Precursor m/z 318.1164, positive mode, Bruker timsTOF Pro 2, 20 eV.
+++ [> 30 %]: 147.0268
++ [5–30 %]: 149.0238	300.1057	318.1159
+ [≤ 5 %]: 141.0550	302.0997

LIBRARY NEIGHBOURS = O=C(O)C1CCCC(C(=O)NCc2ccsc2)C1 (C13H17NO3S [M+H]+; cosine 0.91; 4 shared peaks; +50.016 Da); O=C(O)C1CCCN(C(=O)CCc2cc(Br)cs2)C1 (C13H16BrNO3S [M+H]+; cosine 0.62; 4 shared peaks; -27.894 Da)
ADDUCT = [M+H]+
CANDIDATE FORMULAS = C17H19NO3S (+1.8 ppm), C18H12FN5 (+4.6 ppm), C12H19F4NO2S (+5.9 ppm), C12H17F2N5OS (-9.7 ppm); 49 CHNOPSFCl formulas within 10 ppm
FORMULA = C17H19NO3S
GROUPS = carboxylic acid, amide, benzene ring, thiophene
SMILES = CN(Cc1csc2ccccc12)C(=O)C1CCC(C(=O)O)C1
